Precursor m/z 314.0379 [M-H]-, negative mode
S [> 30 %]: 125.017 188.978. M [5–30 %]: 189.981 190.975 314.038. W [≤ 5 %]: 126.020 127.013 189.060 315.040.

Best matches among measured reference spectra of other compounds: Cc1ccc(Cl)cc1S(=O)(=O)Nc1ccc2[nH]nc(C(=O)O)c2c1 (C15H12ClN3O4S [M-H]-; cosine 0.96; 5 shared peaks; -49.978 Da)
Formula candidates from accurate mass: C7H9ClF3N7O2 (-2.1 ppm), C12H14ClN3O3S (+2.3 ppm), C13H12F2NO4P (-6.4 ppm), C6H14F4N3O3PS (+7.0 ppm), C9H18ClN3O3S2 (-8.4 ppm); 70 CHNOPSFCl formulas within 10 ppm
Neutral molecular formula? C12H14ClN3O3S
Annotated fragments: 188.978 C7H6ClO2S-; 125.017 C7H6Cl-
Fragment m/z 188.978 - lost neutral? C5H7N3O
Structural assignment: CCCn1c(O)nnc1S(=O)(=O)Cc1cccc(Cl)c1
Instrument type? Bruker timsTOF Pro 2
Which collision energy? 20 eV
Collision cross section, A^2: 166.5
